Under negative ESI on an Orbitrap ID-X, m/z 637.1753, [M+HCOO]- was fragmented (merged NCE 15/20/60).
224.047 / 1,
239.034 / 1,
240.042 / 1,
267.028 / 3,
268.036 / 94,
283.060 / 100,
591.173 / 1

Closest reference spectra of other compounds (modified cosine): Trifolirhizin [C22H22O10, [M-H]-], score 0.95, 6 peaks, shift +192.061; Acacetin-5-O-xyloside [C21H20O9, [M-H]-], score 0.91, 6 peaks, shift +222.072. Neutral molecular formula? C28H32O14. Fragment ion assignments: 283.060 C16H11O5-, 268.036 C15H8O5-. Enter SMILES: C1(COC2OC(C)C(O)C(O)C2O)OC(Oc2cc(O)c3c(=O)c(-c4ccc(OC)cc4)coc3c2)C(O)C(O)C1O.
